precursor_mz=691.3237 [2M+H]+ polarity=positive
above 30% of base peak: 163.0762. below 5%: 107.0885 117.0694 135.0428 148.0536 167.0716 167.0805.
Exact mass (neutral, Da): 345.1576. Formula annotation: C19H23NO5. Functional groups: carboxylic acid; amide; benzene ring. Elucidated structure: O=C(O)C12CCC(C(=O)NCc3ccc4c(c3)OCCCO4)(CC1)C2. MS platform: Bruker timsTOF Pro 2. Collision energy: 60 eV. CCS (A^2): 267.9.
